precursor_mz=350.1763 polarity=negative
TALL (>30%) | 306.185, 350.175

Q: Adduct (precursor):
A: [M-H]-
Q: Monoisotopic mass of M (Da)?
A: 351.1834
Q: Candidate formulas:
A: C22H25NO3 (+0.4 ppm), C19H26FNO4 (-2.9 ppm), C17H25F4NO2 (+4.1 ppm); 20 CHNOPSFCl formulas within 5 ppm
Q: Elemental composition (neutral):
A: C22H25NO3
Q: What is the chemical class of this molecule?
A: Tetralins
Q: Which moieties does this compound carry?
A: carboxylic acid; amide; benzene ring
Q: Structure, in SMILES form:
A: CC1(C)CCC(C)(C)c2cc(NC(=O)c3ccc(C(=O)O)cc3)ccc21
Q: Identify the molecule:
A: Tamibarotene
Q: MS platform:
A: Orbitrap ID-X
Q: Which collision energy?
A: 20% (normalized)
